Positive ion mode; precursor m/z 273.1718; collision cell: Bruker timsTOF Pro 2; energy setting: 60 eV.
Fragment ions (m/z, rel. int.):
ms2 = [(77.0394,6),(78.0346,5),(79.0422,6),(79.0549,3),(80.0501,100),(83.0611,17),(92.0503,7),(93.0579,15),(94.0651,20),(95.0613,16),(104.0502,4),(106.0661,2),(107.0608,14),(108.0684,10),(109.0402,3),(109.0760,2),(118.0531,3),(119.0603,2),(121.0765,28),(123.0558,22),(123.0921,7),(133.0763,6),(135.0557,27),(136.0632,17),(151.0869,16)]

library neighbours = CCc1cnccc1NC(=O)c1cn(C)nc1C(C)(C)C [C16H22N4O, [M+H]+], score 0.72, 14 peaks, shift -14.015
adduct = [M+H]+
neutral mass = 272.1637
formula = C15H20N4O
fragments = 151.0869 C8H11N2O+; 136.0632 C7H8N2O+; 135.0557 C7H7N2O+; 123.0558 C6H7N2O+; 121.0765 C7H9N2+; 94.0651 C6H8N+; 83.0611 C4H7N2+; 80.0501 C5H6N+
smiles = Cc1n[nH]c(C(C)C)c1C(=O)N(C)Cc1ccncc1
